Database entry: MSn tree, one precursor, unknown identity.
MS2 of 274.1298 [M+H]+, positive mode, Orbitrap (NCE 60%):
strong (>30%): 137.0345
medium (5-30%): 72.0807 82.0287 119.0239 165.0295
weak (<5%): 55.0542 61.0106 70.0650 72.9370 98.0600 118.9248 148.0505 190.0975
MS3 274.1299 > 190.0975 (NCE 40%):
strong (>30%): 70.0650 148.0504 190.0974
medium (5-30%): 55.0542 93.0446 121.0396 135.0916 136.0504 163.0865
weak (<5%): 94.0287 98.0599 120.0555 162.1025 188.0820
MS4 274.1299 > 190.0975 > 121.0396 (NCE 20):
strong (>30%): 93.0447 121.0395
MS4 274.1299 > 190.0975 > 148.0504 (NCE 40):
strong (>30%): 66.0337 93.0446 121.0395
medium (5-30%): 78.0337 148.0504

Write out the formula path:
C13H16N5O2+ -(C3H4N2O)-> C10H12N3O+ -(C4H7N)-> C6H5N2O+
C13H16N5O2+ -(C3H4N2O)-> C10H12N3O+ -(C3H6)-> C7H6N3O+
Question: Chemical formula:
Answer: C13H15N5O2
Question: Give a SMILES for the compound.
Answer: Cc1noc(-c2ccc(NC(=O)N3CCCC3)cn2)n1
